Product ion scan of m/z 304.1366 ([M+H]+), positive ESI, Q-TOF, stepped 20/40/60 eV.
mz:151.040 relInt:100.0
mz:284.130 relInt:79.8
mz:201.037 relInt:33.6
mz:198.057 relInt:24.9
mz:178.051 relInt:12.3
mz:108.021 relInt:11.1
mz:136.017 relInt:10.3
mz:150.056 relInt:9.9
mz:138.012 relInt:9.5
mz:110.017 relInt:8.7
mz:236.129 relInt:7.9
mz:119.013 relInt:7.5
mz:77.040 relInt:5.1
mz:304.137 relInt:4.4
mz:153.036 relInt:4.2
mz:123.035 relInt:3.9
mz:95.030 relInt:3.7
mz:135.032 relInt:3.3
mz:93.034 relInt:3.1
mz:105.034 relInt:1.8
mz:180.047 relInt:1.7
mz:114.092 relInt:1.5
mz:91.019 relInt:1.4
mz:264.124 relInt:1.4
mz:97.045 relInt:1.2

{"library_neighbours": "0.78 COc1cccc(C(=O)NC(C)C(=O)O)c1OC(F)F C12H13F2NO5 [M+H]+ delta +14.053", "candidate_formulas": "C17H21NO2S (+0.1 ppm), C11H20F3NO5 (-0.1 ppm), C10H21N7S2 (-2.2 ppm), C14H19F2NO4 (+3.7 ppm); 33 CHNOPSFCl formulas within 10 ppm", "formula": "C14H19F2NO4", "fragments": "284.130 C14H19FNO4+; 236.129 C13H18NO3+; 201.037 C9H7F2O3+; 93.034 C6H5O+", "rdbe": "5", "smiles": "COc1cccc(C(=O)NC(CO)C(C)C)c1OC(F)F"}
